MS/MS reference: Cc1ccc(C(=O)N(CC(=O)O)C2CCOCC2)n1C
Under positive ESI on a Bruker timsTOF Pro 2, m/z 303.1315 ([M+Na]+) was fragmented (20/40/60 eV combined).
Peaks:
67.053 → 8, 73.066 → 6, 94.065 → 13, 96.077 → 7, 98.095 → 7, 115.053 → 6, 120.081 → 7, 122.059 → 100, 136.073 → 13, 141.020 → 5, 141.043 → 8, 162.052 → 18, 162.055 → 28, 179.116 → 6, 196.133 → 5, 303.133 → 65
